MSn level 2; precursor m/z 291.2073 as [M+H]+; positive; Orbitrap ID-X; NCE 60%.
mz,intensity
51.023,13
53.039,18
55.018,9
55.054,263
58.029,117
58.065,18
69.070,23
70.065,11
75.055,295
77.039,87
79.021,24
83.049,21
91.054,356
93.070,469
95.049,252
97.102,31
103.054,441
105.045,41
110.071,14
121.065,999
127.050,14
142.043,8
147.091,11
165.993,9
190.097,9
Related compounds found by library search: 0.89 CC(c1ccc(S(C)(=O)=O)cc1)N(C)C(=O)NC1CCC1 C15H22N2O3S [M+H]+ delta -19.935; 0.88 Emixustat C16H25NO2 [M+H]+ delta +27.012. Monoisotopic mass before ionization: 290.1994. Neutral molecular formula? C17H26N2O2. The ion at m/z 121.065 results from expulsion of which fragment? C9H18N2O. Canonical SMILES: CC(c1cccc(O)c1)N(C)C(=O)NC1CCCCCC1.
